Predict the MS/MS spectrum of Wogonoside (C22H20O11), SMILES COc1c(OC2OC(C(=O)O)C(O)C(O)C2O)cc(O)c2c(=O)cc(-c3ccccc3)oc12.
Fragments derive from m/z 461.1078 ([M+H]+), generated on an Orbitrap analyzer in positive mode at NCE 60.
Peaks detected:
strong (>30%): 270.0527 [C15H10O5+]
medium (5-30%): 285.0764 [C16H13O5+]
weak (<5%): 271.0604 [C15H11O5+]
